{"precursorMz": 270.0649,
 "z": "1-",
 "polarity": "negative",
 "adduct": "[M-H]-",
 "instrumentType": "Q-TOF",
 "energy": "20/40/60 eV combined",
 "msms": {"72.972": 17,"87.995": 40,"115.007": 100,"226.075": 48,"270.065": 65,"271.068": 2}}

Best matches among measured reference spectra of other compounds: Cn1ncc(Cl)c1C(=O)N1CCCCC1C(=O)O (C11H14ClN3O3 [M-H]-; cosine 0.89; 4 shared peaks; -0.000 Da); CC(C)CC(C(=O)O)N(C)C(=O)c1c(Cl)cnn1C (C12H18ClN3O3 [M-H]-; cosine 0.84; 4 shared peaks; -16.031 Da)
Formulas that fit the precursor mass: C10H14N3O4P (-0.1 ppm), C11H14ClN3O3 (-0.7 ppm), C9H10FN5O4 (+1.8 ppm), C12H17NO2S2 (+7.8 ppm), C9H11ClFN7 (-9.9 ppm); 28 CHNOPSFCl formulas within 10 ppm
Molecular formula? C11H14ClN3O3
Which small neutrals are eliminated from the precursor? CO2 (carbon dioxide) to 226.075
Proposed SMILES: Cn1ncc(Cl)c1C(=O)N1CCCC(C(=O)O)C1
Record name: 1-(4-chloro-1-methyl-1H-pyrazole-5-carbonyl)piperidine-3-carboxylic acid
